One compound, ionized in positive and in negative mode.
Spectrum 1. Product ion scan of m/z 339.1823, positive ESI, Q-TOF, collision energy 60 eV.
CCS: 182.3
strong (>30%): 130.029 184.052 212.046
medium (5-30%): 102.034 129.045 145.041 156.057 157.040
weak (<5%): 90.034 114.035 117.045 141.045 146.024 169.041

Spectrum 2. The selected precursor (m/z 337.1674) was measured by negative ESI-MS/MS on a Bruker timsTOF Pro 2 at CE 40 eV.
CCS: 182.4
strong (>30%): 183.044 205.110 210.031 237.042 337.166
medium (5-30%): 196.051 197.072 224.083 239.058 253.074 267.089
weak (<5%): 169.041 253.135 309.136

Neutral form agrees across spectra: 338.1750 from 339.1823 as [M+H]+, 338.1747 from 337.1674 as [M-H]-.
FORMULA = C19H22N4O2
FRAGMENTS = from the [M-H]- precursor, 253.074 C13H9N4O2-; 239.058 C12H7N4O2-; 237.042 C12H5N4O2-; 210.031 C11H4N3O2-; 196.051 C11H6N3O-
SMILES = [nH]1cc(C(=O)N(CCC(C)C)C2CC2)c2nc(=O)c3ccccc3n12
